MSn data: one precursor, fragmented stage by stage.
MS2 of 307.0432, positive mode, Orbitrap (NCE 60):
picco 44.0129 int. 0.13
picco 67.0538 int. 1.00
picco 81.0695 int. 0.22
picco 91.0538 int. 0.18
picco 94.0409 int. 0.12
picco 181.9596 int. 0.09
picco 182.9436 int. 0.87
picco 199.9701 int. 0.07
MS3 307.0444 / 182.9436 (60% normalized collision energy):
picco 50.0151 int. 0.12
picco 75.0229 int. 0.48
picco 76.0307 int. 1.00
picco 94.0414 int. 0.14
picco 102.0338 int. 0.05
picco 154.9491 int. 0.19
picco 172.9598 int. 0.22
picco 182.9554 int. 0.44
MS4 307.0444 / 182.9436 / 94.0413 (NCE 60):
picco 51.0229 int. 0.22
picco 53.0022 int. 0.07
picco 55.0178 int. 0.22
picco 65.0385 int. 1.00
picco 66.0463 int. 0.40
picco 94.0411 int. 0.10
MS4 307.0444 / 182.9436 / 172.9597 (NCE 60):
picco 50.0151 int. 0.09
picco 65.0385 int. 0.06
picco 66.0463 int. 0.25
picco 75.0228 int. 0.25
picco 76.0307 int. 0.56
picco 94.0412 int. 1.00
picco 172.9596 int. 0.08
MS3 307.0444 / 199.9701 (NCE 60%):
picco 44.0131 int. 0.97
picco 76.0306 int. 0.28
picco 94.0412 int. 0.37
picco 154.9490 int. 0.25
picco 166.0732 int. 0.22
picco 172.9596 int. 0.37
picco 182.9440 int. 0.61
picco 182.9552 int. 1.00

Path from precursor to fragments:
C14H16BrN2O+, minus C7H12N2 gives C7H4BrO+
C14H16BrN2O+, minus C7H9N gives C7H7BrNO+
1. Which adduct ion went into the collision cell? [M+H]+
2. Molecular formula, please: C14H15BrN2O
3. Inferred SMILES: O=C(NN=C1CC2CCC1C2)c1ccccc1Br
